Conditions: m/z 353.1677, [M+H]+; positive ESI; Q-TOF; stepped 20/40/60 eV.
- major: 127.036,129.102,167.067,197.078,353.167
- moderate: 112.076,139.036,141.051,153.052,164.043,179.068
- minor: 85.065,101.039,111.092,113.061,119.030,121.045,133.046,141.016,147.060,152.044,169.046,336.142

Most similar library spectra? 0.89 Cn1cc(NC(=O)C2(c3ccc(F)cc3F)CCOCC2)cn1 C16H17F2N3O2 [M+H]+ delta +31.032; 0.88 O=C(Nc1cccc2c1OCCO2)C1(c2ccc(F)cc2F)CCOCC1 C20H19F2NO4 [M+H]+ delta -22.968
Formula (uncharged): C18H22F2N2O3
For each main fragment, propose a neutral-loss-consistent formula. 197.078 C11H11F2O+; 167.067 C10H9F2+; 153.052 C9H7F2+; 141.051 C8H7F2+; 139.036 C8H5F2+; 129.102 C6H13N2O+; 127.036 C7H5F2+; 112.076 C6H10NO+
Mass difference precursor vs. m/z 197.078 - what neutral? C7H12N2O2
Enter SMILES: C1CC(NC(=O)C2(c3ccc(F)cc3F)CCOCC2)C(C)NC1=O
Record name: 4-(2,4-difluorophenyl)-N-(2-methyl-6-oxopiperidin-3-yl)oxane-4-carboxamide
